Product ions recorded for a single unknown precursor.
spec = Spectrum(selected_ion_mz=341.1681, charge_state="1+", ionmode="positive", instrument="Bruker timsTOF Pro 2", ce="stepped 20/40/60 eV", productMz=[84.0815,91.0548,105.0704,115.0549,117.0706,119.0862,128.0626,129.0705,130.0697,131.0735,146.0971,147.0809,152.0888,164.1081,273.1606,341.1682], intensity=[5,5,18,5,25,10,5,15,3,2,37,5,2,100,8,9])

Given [M+H]+, one obtains M = 341.1681 - 1.0073 = 340.1608 Da.
Accurate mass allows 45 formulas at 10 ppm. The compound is C17H22F2N2O3 (+2.9 ppm, 7 rings plus double bonds).
Going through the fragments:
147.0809 C10H11O+, loss of C7H12F2N2O2
128.0626 C10H8+, loss of C7H15F2N2O3
119.0862 C6H12FO+, loss of C11H11FN2O2
117.0706 C6H10FO+, loss of C11H13FN2O2
115.0549 C6H8FO+, loss of C11H15FN2O2
105.0704 C8H9+, loss of C9H14F2N2O3
91.0548 C4H8FO+, loss of C13H15FN2O2
Portions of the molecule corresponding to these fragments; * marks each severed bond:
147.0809 *CC1Cc2ccccc2CO1
105.0704 *Cc1ccccc1C*
Match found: C17H22F2N2O3 / O=C(NCC1Cc2ccccc2CO1)NC1CCC(OC(F)F)C1
Isomers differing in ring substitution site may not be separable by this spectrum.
